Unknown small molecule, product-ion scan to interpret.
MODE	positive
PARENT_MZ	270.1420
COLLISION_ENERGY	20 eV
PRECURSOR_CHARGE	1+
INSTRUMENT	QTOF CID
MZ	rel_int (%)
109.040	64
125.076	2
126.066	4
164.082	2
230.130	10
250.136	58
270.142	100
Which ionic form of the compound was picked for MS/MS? [M+H]+
What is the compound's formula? C13H17F2N3O
Annotation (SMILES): FC1(F)CC2CCCC(C1)N2C(=O)c1ccn(C)n1
